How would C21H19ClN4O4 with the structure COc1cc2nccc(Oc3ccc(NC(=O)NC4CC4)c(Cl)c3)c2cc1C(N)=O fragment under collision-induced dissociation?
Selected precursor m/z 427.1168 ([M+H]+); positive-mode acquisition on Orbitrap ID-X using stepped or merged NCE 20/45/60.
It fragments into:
mass/charge: 170.0474,187.0500,202.0735,219.0761,283.0266,284.0348,286.0501,310.0135,312.0295,327.0163,338.0325,344.0793,370.0583,427.1165
Abundance: 5,3,17,2,5,8,3,2,45,4,15,7,100,57
ion: -,C10H7N2O2+,-,C11H11N2O3+,C15H8ClN2O2+,-,-,-,-,-,C17H9ClN3O3+,C17H15ClN3O3+,C18H13ClN3O4+,C21H20ClN4O4+
